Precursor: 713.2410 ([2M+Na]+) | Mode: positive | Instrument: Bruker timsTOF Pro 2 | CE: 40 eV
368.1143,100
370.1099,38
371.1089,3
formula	C18H20ClN3O2
